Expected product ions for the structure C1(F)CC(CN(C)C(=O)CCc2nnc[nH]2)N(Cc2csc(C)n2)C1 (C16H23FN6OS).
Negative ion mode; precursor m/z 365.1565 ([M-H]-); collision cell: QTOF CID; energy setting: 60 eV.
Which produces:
- >30%: 94.0414
- 5-30%: 122.0375,153.0767
- <5%: 66.0344,81.0333,107.0493
Ion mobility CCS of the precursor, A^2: 183.7
